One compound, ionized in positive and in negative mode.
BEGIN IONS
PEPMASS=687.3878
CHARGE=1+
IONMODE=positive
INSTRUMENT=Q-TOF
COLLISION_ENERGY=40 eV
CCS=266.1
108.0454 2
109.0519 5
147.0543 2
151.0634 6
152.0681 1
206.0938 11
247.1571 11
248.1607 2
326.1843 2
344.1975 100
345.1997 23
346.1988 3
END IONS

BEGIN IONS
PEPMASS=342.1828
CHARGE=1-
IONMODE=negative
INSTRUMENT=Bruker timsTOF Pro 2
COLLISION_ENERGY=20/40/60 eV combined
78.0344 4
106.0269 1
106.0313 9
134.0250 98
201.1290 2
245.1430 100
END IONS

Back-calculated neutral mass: 343.1903 from 687.3878 as [2M+H]+; 343.1901 from 342.1828 as [M-H]-.
Empirical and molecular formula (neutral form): C19H25N3O3. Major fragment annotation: from the [M-H]- precursor, 245.1430 C15H19NO2-, 134.0250 C7H4NO2-, 106.0313 C6H4NO-, 78.0344 C5H4N-. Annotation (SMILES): Cc1nnc(COc2ccc(NC(=O)CCC3CCCCC3)cc2)o1. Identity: 3-cyclohexyl-N-{4-[(5-methyl-1,3,4-oxadiazol-2-yl)methoxy]phenyl}propanamide.
